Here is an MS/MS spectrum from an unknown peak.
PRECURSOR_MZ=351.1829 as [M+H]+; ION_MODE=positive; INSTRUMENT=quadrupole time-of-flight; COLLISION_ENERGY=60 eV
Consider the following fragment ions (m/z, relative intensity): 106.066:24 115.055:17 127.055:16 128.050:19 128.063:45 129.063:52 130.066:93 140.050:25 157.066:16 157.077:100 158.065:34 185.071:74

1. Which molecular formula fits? C20H22N4O2
2. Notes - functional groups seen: amide, nitrile, benzene ring
3. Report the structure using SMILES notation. n1c(-c2ccccc2)ccc(=O)n1CC(=O)NCC1CCC(C#N)CC1
